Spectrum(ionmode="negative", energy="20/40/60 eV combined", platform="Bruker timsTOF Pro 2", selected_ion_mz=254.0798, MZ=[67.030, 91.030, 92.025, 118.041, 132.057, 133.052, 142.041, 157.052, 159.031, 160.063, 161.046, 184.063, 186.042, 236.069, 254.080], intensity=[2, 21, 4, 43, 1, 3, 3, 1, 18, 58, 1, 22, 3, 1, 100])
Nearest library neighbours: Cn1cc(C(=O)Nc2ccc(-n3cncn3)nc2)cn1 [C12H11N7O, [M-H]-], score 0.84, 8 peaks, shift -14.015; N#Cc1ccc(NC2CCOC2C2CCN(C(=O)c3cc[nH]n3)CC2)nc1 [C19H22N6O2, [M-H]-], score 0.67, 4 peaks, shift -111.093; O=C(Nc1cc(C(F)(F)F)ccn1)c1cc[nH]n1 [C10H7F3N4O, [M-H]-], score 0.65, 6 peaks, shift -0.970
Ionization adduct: [M-H]-
Exact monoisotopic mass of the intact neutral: 255.0869
Molecular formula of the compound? C11H9N7O
Fragment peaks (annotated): 160.063 C7H6N5-; 92.025 C4H2N3-; 91.030 C5H3N2-
Assigned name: N-[5-(1H-1,2,4-triazol-1-yl)pyridin-2-yl]-1H-pyrazole-3-carboxamide
In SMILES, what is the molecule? O=C(Nc1ccc(-n2cncn2)cn1)c1cc[nH]n1
